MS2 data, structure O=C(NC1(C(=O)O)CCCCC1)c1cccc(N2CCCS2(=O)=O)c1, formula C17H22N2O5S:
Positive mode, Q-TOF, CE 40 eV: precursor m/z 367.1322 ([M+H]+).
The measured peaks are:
98.0971, 0.05
104.0504, 0.05
105.0705, 0.02
117.0579, 0.02
132.0813, 0.03
196.0436, 0.13
224.0383, 1.00
CCS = 179.1
